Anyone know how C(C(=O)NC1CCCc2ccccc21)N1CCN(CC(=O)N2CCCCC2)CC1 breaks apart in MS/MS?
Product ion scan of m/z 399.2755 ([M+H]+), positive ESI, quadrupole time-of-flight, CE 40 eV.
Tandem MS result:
s [>30%] | 111.0918, 131.0858, 156.1135, 286.1918
m [5-30%] | 98.0840, 99.0913, 113.1075, 155.1057, 224.1760, 269.1971, 399.2756
w [<5%] | 91.0543, 97.0758, 139.0871, 154.0975
